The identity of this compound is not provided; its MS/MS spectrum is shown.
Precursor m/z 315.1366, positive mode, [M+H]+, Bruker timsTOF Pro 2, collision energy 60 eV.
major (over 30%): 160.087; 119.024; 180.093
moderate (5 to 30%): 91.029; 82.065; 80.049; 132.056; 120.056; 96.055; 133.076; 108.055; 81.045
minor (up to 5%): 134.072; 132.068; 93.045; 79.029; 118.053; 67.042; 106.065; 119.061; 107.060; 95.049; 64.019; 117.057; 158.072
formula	C15H15FN6O
smiles	N#Cc1cc(C(=O)NCC2CC(F)CN2c2cccnn2)c[nH]1
